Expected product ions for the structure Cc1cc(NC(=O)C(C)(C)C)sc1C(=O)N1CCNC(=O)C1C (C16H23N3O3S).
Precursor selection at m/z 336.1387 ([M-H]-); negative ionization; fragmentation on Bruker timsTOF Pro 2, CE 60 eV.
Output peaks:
70.996,20 82.996,12 99.986,22 106.030,100 110.007,13 111.015,74 117.038,11 124.077,38 196.031,42 196.079,11 211.054,17 251.072,7
CCS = 188.3
